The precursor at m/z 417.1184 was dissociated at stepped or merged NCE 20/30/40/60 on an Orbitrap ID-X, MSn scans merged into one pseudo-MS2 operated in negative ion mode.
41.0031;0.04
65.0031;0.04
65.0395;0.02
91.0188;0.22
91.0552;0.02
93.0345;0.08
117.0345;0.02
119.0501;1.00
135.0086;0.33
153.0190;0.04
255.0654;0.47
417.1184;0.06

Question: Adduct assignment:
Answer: [M-H]-
Question: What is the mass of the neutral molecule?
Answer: 418.1264
Question: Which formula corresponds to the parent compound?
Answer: C21H22O9
Question: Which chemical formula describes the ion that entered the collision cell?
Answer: C21H21O9-
Question: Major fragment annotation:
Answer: 255.0654 C15H11O4-; 135.0086 C7H3O3-; 119.0501 C8H7O-; 93.0345 C6H5O-; 91.0188 C6H3O-; 65.0031 C4HO-; 41.0031 C2HO-
Question: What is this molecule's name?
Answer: Liquiritin
Question: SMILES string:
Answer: O=C1CC(c2ccc(OC3OC(CO)C(O)C(O)C3O)cc2)Oc2cc(O)ccc21
Question: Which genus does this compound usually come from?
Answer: Glycyrrhiza
